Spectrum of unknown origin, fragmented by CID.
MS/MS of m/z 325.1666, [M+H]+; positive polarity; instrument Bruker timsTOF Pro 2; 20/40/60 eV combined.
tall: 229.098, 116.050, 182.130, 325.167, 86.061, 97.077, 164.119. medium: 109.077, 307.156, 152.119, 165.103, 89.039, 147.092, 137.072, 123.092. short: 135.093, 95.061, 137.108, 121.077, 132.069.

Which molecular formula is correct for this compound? C18H20N4O2. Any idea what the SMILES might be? Cc1c(C2OCCC2NC(=O)Cc2ccc(C#N)cc2)cnn1C. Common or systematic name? 2-(4-cyanophenyl)-N-[(2R,3S)-2-(1,5-dimethyl-1H-pyrazol-4-yl)oxolan-3-yl]acetamide.
